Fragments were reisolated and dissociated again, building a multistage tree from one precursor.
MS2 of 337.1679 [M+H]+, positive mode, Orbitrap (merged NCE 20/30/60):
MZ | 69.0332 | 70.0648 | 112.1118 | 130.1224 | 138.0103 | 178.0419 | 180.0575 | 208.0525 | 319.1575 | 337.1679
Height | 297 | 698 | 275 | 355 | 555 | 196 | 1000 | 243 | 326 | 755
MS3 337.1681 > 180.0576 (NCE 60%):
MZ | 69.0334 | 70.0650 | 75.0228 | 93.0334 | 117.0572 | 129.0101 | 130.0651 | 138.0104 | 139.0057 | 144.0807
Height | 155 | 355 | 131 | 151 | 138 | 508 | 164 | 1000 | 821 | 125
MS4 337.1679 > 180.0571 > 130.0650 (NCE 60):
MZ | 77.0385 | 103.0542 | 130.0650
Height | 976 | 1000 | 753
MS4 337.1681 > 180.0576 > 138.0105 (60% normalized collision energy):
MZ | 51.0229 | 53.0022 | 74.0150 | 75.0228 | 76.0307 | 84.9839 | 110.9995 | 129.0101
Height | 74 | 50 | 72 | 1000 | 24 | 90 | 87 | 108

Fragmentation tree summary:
C18H26ClN2O2+ -(C8H15NO2)-> C10H11ClN+ -(CH3Cl)-> C9H8N+
C18H26ClN2O2+ -(C8H15NO2)-> C10H11ClN+ -(C3H6)-> C7H5ClN+
Elemental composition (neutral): C18H25ClN2O2. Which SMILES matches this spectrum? CC(O)CC1CCCN1C(=O)C1CCN(c2ccccc2Cl)C1. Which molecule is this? 1-{1-[1-(2-chlorophenyl)pyrrolidine-3-carbonyl]pyrrolidin-2-yl}propan-2-ol.
